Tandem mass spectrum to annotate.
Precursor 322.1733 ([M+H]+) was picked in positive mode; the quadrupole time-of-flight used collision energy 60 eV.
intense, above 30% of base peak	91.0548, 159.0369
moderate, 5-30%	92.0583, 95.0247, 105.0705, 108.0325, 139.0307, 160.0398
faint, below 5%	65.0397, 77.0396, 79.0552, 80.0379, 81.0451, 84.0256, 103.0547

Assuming [M+H]+, subtracting the adduct gives 322.1733 - 1.0073 = 321.1660 Da for the neutral.
Neutral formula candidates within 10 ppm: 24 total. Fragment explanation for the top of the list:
C12H19N9O2 -0.5 ppm, 92%
C17H21F2N3O +2.4 ppm, 96%
C15H26F2NO2P -2.8 ppm, 94%
C20H20FN3 +5.9 ppm, 89%
Rather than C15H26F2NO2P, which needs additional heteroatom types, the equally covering C17H21F2N3O is selected (+2.4 ppm, RDBE 8).
Key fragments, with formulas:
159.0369 C6H5F2N2O+, loss of C11H17N
139.0307 C6H4FN2O+, loss of C11H18FN
108.0325 C5H4N2O+, loss of C12H18F2N
103.0547 C8H7+, loss of C9H15F2N3O
95.0247 C4H3N2O+, loss of C13H19F2N
Fragmentation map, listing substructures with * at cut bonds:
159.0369 *C(=O)c1ccn(CC(F)F)n1
108.0325 *Cn1ccc(C(*)=O)n1
103.0547 *CC(*)c1ccccc1
95.0247 *C(=O)c1ccn(*)n1
Hence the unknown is O=C(NCC(c1ccccc1)C(C)C)c1ccn(CC(F)F)n1, corresponding to C17H21F2N3O.
